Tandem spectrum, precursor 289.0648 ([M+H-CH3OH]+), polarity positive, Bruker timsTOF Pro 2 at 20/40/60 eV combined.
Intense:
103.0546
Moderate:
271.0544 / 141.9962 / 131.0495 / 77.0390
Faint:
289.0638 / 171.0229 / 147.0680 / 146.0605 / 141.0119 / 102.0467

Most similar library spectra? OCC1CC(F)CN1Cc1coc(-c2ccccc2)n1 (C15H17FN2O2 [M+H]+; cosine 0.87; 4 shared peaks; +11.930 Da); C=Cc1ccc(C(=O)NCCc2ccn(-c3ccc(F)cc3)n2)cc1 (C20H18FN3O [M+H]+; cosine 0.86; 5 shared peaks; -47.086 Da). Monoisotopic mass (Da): 320.0831. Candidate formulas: C11H19ClF2O6 (-0.3 ppm), C15H16N2O4S (+2.1 ppm), C7H12F4N6O4 (-5.9 ppm); 78 CHNOPSFCl formulas within 10 ppm. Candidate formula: C15H16N2O4S. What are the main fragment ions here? 131.0495 C9H7O+, 103.0546 C8H7+, 77.0390 C6H5+. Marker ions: 77.0390 = phenyl. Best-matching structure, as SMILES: COC(C)(C(=O)NCc1nc(C(=O)O)cs1)c1ccccc1.
